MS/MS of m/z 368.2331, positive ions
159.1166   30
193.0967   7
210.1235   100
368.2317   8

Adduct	[M+H]+
Formula	C22H29N3O2
Precursor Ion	C22H30N3O2+
Smiles	CCn1ccnc1C1OCCC1C(=O)NC1(c2cccc(C)c2)CCCC1
Name	(2R,3R)-2-(1-ethyl-1H-imidazol-2-yl)-N-[1-(3-methylphenyl)cyclopentyl]oxolane-3-carboxamide
Instrument	Orbitrap ID-X
Collision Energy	NCE 20%
